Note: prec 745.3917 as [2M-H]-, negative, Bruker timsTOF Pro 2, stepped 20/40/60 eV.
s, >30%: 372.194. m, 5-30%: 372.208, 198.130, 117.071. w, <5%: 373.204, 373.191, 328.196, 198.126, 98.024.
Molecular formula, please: C20H27N3O4. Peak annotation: 372.194 C20H26N3O4-, 198.130 C14H16N-, 198.126 C9H16N3O2-, 117.071 C9H9-. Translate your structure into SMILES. CN(C)CCN1CC(C(=O)N2CC(C(=O)O)C(c3ccccc3)C2)CC1=O. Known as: rac-(3R,4S)-1-{1-[2-(dimethylamino)ethyl]-5-oxopyrrolidine-3-carbonyl}-4-phenylpyrrolidine-3-carboxylic acid.
